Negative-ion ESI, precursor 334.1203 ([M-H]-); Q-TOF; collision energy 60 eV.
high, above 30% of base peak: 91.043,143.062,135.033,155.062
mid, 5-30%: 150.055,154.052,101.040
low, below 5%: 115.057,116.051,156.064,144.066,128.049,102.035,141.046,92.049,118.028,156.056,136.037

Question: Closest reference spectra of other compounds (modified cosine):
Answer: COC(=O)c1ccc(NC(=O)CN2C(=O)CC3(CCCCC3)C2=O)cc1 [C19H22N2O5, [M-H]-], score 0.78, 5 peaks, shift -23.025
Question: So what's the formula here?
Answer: C19H17N3O3
Question: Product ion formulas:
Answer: 155.062 C10H7N2-, 150.055 C8H8NO2-, 143.062 C9H7N2-, 135.033 C7H5NO2-, 116.051 C8H6N-, 91.043 C6H5N-
Question: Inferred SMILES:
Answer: COC(=O)c1ccc(NC(=O)Cn2cc(-c3ccccc3)cn2)cc1
